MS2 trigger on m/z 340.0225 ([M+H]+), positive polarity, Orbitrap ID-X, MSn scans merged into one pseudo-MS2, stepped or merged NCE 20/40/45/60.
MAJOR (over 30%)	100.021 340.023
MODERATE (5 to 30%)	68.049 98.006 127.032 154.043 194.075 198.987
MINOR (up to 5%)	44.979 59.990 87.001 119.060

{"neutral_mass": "339.0153", "precursor_ion": "C12H15BrN5S+", "fragments": "198.987 C7H8BrN2+, 194.075 C9H12N3S+, 154.043 C6H8N3S+, 127.032 C5H7N2S+, 68.049 C4H6N+", "formula": "C12H14BrN5S", "rdbe": "8", "groups": "pyrazole; aryl bromide", "smiles": "Brc1cnn(CC2CN(c3nc(C4CC4)ns3)C2)c1", "name": "5-{3-[(4-bromo-1H-pyrazol-1-yl)methyl]azetidin-1-yl}-3-cyclopropyl-1,2,4-thiadiazole"}
